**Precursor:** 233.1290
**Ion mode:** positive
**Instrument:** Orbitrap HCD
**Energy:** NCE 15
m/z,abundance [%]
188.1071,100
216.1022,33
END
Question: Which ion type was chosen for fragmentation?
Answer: [M+H]+
Question: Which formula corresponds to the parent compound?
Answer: C13H16N2O2
Question: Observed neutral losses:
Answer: H3N (ammonia) to 216.1022, CH3NO (formamide (or NH3 + CO)) to 188.1071
Question: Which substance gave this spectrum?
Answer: E1R
Question: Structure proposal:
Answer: CC1C(c2ccccc2)CC(=O)N1CC(N)=O
